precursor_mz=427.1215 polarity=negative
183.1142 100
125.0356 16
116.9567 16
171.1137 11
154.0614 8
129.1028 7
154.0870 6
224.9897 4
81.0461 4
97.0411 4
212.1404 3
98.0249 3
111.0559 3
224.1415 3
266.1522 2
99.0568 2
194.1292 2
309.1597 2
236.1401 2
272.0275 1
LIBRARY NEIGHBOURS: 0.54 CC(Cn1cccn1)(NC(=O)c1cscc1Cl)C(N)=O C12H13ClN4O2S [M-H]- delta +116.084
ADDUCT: [M-H]-
NEUTRAL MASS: 428.1285
FORMULA: C18H25ClN4O4S
GROUPS: amide, thiophene, aryl chloride
SMILES: CC(=O)NC(C(=O)N1CC(CNC(=O)c2cc(Cl)cs2)(C(N)=O)C1)C(C)(C)C
INSTRUMENT: Bruker timsTOF Pro 2
COLLISION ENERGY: 40 eV
CCS: 204.0
